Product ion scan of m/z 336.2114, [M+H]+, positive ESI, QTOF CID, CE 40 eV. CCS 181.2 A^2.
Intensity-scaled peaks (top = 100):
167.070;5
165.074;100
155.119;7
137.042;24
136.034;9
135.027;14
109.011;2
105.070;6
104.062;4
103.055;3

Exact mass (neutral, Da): 335.2031
What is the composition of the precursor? C18H30N3OS+
Which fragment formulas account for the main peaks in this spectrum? 165.074 C10H13S+, 155.119 C8H15N2O+, 137.042 C8H9S+, 136.034 C8H8S+, 135.027 C8H7S+, 105.070 C8H9+, 104.062 C8H8+, 103.055 C8H7+
Give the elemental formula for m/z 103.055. C8H7+
Precursor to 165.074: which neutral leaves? C8H17N3O
Formula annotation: C18H29N3OS
What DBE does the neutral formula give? 6
Which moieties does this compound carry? tertiary amine; urea; thioether; benzene ring; pyrrolidine
Compound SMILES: CCSc1ccc(C(C)NC(=O)N2CCC(CN(C)C)C2)cc1
Identity: 3-[(dimethylamino)methyl]-N-{1-[4-(ethylsulfanyl)phenyl]ethyl}pyrrolidine-1-carboxamide
